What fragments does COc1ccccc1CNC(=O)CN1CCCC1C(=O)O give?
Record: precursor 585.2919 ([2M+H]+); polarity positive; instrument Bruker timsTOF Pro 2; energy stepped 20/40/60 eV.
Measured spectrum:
>30%: m/z 293.151 [C15H21N2O4+]
5-30%: m/z 247.146 [C14H19N2O2+], 121.066 [C8H9O+], 128.071 [C6H10NO2+]
<5%: m/z 82.066 [C5H8N+], 92.060 [C7H8+]
